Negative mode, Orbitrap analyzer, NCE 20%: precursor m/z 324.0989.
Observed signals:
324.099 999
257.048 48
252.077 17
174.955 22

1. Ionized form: [M-H]-
2. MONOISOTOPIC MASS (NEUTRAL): 325.1063
3. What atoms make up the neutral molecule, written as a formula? C17H15N3O4
4. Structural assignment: n1(-c2ccccc2)ncc(C(=O)OCC)c1NC(=O)c1ccco1
